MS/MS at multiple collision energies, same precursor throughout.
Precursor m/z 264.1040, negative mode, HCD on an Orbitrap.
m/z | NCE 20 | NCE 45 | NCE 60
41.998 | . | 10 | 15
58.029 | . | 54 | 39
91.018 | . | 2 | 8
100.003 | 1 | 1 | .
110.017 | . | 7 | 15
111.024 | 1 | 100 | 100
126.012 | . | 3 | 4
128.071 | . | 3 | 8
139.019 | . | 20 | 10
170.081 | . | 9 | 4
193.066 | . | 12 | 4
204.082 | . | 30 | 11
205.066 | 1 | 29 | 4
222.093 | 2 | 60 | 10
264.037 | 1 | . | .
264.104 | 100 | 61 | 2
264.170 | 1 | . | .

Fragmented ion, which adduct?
[M-H]-
Fragment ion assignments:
222.093 C12H13FNO2-, 205.066 C12H10FO2-, 204.082 C12H11FNO-, 58.029 C2H4NO-, 41.998 CNO-
Identify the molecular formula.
C14H16FNO3
Structural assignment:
O=C(c1cc(F)ccc1O)C1CCN(C(C)=O)CC1
